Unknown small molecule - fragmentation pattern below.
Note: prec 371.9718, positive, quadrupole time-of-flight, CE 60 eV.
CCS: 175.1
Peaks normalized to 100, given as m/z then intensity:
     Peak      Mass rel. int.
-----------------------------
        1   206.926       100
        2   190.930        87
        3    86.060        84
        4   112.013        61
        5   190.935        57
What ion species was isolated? [M+H]+
Give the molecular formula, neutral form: C11H12BrF2NO4S
Which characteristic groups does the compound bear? alcohol; sulfonamide; benzene ring; morpholine; aryl fluoride; aryl bromide
Candidate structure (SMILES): O=S(=O)(c1cc(Br)c(F)cc1F)N1CCOC(CO)C1
